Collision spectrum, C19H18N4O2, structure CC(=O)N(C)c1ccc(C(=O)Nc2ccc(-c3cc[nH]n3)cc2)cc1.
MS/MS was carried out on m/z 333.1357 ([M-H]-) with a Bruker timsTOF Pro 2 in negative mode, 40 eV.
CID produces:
133.054	4
141.046	2
148.077	59
156.045	7
184.052	100
289.109	3
303.088	8
333.136	14
